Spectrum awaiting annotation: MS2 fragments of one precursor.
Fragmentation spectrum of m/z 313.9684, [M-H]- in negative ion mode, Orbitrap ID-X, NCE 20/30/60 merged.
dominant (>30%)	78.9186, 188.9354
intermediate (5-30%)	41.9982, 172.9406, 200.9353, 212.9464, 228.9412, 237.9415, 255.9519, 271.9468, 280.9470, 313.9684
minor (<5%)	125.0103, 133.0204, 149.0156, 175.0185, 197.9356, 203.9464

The [M-H]- assignment implies a neutral mass of 313.9684 + 1.0073 = 314.9757 Da.
Elemental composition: C9H7BrFN5O2, -3.3 ppm, RDBE 8.
Candidate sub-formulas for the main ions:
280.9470 C9H3BrFN4O-, loss of H3NO
228.9412 C7H3BrFN2O-, loss of C2H3N3O
212.9464 C7H3BrFN2-, loss of C2H3N3O2
78.9186 Br-, loss of C9H6FN5O2; bromide
41.9982 CNO-, loss of C8H6BrFN4O
Annotated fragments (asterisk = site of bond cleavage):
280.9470 *C(=Nc1ccc(F)c(Br)c1)c1nonc1N
228.9412 *C(=Nc1ccc(F)c(Br)c1)NO
212.9464 *NC(*)=Nc1ccc(F)c(Br)c1
The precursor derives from IDO-IN-1 (C9H7BrFN5O2), SMILES Nc1nonc1C(=Nc1ccc(F)c(Br)c1)NO.
